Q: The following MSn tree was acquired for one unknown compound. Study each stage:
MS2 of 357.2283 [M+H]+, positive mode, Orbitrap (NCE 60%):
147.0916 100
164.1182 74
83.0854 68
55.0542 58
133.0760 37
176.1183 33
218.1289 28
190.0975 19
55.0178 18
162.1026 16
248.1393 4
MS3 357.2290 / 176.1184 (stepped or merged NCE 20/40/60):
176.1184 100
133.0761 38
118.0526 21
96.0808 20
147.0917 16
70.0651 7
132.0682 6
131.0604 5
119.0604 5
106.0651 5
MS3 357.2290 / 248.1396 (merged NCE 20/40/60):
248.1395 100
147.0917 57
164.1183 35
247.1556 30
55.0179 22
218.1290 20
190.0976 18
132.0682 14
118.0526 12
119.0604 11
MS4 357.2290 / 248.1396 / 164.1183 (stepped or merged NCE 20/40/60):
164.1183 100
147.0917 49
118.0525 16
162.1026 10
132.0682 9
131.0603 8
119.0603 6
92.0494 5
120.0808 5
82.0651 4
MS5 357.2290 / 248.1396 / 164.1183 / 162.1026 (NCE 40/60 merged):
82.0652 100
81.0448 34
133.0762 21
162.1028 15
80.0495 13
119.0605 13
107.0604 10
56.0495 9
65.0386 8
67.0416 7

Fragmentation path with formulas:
C20H29N4O2+, minus C10H15NO2 gives C10H14N3+
Formula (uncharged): C20H28N4O2
Structure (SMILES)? O=C(C1CN(C(=O)C2CCCCC2)C1)N1CCC(c2ccncn2)CC1
